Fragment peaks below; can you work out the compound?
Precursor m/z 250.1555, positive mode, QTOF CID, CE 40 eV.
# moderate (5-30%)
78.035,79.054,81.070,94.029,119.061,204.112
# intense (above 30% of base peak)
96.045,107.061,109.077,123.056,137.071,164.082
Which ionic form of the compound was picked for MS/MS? [M+H]+
Molecular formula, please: C13H19N3O2
Which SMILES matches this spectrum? C1(C(O)CN2Cc3nc(C)nc(O)c3C2)CCC1
